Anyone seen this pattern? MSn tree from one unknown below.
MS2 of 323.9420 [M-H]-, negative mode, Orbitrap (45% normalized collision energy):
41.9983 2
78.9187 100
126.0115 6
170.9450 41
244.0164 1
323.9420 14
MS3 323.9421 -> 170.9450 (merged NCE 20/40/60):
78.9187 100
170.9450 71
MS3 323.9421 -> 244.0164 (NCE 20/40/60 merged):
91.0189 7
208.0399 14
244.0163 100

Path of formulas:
C13H8BrClNO2- -(C7H4ClNO)-> C6H4BrO-
C13H8BrClNO2- -(BrH)-> C13H7ClNO2-
Question: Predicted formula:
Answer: C13H9BrClNO2
Question: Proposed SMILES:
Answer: O=C(Nc1ccc(Cl)cc1)c1cc(Br)ccc1O
Question: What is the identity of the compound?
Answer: 5-Bromo-4'-chlorosalicylanilide
